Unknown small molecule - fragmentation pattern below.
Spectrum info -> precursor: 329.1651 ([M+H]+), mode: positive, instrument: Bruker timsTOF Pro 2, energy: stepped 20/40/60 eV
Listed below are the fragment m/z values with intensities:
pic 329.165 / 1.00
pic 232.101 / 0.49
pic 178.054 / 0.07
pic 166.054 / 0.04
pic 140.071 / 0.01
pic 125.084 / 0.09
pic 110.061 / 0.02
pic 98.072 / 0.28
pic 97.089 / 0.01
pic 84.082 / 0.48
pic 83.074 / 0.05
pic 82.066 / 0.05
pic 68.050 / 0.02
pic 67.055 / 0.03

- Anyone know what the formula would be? C14H24N4O3S
- Assigned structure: CCCS(=O)(=O)CC(=O)N1CCCC(n2nc(C)nc2C)C1
